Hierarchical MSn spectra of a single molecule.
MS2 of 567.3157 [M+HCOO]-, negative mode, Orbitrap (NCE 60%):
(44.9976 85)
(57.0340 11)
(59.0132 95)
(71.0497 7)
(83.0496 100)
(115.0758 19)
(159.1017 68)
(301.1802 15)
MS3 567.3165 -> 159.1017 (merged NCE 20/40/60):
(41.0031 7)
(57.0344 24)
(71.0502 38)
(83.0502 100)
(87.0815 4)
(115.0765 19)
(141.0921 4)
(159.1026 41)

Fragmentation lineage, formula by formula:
C30H47O10- -(C22H32O7)-> C8H15O3-
- Top-ranked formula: C29H46O8
- Class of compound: Lipids and lipid-like molecules / Steroids and steroid derivatives
- Annotated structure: CC(=O)OC1CC2C(=O)C=C3C(CCC4(C)C(C(C)(O)C(O)CCC(C)(C)O)CCC34O)C2(C)CC1O
- Proposed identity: 3-O-Acetyl-20-hydroxyecdysone
